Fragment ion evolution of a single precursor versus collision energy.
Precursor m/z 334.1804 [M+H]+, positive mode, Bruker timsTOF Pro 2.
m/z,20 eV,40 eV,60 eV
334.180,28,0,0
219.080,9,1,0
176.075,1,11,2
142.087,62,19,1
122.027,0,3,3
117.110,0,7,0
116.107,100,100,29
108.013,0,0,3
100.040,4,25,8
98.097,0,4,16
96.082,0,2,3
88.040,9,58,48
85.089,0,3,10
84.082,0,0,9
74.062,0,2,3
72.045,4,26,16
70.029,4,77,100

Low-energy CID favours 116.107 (C6H14NO+), whereas high-energy CID favours 70.029 (C3H4NO+).
formula	C14H27N3O4S
smiles	CCC1COCCN1C(=O)NCC1CCN(S(C)(=O)=O)CC1
